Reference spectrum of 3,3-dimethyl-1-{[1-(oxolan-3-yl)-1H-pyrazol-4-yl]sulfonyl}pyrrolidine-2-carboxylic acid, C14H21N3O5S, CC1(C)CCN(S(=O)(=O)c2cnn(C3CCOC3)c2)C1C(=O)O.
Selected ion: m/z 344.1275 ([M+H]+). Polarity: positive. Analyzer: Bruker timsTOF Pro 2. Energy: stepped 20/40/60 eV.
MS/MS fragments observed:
+++, > 30 %	298.124 [C13H20N3O3S+]
++, 5–30 %	139.089, 201.034 [C7H9N2O3S+], 344.128 [C14H22N3O5S+]
+, ≤ 5 %	69.044 [C3H5N2+]
Ion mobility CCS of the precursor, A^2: 167.8
